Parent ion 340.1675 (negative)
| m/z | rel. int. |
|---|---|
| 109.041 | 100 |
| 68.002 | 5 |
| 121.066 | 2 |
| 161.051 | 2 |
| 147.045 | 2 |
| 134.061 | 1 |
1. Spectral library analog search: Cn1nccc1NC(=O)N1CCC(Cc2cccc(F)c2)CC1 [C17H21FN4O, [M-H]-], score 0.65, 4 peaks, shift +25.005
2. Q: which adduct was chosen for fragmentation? [M-H]-
3. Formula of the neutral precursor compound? C19H23N3O3
4. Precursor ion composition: C19H22N3O3-
5. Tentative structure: Cc1ccc(CC(=O)N2CCCC(c3noc(C4CC4)n3)C2)cc1O
6. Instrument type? Bruker timsTOF Pro 2
7. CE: 60 eV
8. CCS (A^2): 178.0
